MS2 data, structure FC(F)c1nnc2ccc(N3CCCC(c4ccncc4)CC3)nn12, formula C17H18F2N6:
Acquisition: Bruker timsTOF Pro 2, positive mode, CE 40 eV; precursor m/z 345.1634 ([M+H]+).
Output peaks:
325.159 999 C17H18FN6+
305.149 82 C17H17N6+
175.125 102 C11H15N2+
171.048 81 C6H5F2N4+
151.042 100 C6H4FN4+
132.083 104 C9H10N+
130.065 171 C9H8N+
120.082 85 C8H10N+
